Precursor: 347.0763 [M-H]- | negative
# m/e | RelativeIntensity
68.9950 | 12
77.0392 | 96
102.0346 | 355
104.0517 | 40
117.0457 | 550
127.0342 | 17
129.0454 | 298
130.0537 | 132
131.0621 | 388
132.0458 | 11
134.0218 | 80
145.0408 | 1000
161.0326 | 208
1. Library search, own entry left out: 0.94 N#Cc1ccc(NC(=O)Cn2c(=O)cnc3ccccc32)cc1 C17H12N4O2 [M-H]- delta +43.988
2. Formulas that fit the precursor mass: C16H11F3N4O2 (+0.5 ppm), C21H14ClFN2 (+1.8 ppm), C11H22Cl2N2O6 (-5.5 ppm), C13H21ClF3O3P (-9.5 ppm); 112 CHNOPSFCl formulas within 10 ppm
3. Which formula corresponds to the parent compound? C16H11F3N4O2
4. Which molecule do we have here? 2-(2-oxo-1,2-dihydroquinoxalin-1-yl)-N-[4-(trifluoromethyl)pyridin-2-yl]acetamide
5. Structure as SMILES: O=C(Cn1c(=O)cnc2ccccc21)Nc1cc(C(F)(F)F)ccn1
6. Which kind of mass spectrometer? Bruker timsTOF Pro 2
7. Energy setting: 60 eV
8. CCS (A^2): 175.2
